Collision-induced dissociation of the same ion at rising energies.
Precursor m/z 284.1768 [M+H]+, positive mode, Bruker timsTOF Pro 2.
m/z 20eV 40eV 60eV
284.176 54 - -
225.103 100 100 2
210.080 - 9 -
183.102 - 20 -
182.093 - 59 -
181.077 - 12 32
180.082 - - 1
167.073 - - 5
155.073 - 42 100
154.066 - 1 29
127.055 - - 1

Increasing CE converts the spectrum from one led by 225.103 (C14H13N2O+) to one led by 155.073 (C11H9N+).
Question: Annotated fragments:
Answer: 225.103 C14H13N2O+; 181.077 C12H9N2+; 155.073 C11H9N+; 154.066 C11H8N+
Question: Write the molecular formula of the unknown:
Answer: C17H21N3O
Question: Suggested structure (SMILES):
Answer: CCN(C)C(=O)NC(C)c1ccc(-c2ccncc2)cc1
Question: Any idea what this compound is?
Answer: 3-ethyl-3-methyl-1-{1-[4-(pyridin-4-yl)phenyl]ethyl}urea
